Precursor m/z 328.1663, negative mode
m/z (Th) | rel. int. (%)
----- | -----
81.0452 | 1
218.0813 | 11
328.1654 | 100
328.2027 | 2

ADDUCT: [M-H]-
CANDIDATE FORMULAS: C18H23N3O3 (-1.1 ppm), C11H23N9OS (-3.2 ppm), C18H26ClF2N (+4.2 ppm); 18 CHNOPSFCl formulas within 5 ppm
FORMULA: C18H23N3O3
FRAGMENTS: 218.0813 C12H12NO3-
SMILES: CCn1cc(C2C(C(=O)OC)=C(C)NC3=C2C(=O)CCC3)c(C)n1
INSTRUMENT: Orbitrap ID-X
COLLISION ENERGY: NCE 20%
